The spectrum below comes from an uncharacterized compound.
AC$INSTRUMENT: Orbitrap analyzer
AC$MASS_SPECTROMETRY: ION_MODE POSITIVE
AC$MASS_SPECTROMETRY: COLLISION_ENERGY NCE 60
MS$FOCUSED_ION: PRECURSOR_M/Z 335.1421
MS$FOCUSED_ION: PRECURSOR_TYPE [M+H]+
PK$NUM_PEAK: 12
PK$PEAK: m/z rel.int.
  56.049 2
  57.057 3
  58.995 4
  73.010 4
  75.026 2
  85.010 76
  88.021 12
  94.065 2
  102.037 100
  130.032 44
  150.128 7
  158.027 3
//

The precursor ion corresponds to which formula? C17H23N2O3S+. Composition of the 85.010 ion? C4H5S+. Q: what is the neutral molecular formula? C17H22N2O3S. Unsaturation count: 8. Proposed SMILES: CCCCc1ccc(NC(=O)CN2C(=O)CSC(C)C2=O)cc1. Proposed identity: N-(4-butylphenyl)-2-(2-methyl-3,5-dioxothiomorpholin-4-yl)acetamide.
